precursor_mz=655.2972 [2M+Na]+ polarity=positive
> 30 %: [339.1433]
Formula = C16H20N4O3
Fragments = 339.1433 C16H20N4NaO3+
Instrument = Bruker timsTOF Pro 2
Collision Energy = 20 eV
Ccs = 253.8
